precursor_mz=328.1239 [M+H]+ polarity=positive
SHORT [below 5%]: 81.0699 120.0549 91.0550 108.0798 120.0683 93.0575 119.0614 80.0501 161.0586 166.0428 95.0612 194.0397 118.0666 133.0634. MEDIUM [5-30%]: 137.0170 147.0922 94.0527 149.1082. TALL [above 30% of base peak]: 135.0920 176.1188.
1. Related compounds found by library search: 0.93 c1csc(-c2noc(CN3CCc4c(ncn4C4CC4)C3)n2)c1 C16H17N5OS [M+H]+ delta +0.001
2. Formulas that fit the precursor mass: C17H23Cl2NO (+2.9 ppm), C16H17N5OS (+3.8 ppm), C8H13F4N9O (-4.0 ppm), C18H18ClN3O (+8.5 ppm), C17H18N3O2P (+9.0 ppm); 50 CHNOPSFCl formulas within 10 ppm
3. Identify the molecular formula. C16H17N5OS
4. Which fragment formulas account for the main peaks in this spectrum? 176.1188 C10H14N3+; 149.1082 C9H13N2+; 147.0922 C9H11N2+; 137.0170 C6H5N2S+; 135.0920 C8H11N2+; 94.0527 C5H6N2+
5. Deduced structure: c1cc(-c2noc(CN3CCc4c(ncn4C4CC4)C3)n2)cs1
6. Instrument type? Bruker timsTOF Pro 2
7. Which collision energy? 40 eV
8. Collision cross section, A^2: 167.7
